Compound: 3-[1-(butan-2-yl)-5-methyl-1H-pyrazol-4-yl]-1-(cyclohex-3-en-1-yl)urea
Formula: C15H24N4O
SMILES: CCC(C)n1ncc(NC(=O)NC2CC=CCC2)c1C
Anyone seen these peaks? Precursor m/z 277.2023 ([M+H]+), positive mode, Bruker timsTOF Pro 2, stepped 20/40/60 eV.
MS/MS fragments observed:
```
79.0552; I=26
81.0459; I=132
81.0710; I=78
96.0564; I=36
98.0721; I=37
98.0972; I=67
107.0250; I=24
124.0513; I=999
141.0780; I=89
180.1138; I=361
221.1403; I=779
277.2025; I=854
```
Collision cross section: 175.9
